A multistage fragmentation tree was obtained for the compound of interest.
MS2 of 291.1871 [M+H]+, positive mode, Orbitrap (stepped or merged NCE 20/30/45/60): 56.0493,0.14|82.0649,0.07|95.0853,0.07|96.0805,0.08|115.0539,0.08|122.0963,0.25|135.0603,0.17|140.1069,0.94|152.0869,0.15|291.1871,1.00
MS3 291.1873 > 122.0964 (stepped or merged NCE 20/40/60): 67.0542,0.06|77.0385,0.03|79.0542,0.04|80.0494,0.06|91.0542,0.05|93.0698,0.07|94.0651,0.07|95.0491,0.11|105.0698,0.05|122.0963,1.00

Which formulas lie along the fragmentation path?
C17H24FN2O+ -(C9H12FNO)-> C8H12N+
Q: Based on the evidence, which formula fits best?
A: C17H23FN2O
Q: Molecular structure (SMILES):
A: O=C(CCC1CCNCC1)NC1CC1c1cccc(F)c1
Q: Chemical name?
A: N-[2-(3-fluorophenyl)cyclopropyl]-3-(piperidin-4-yl)propanamide
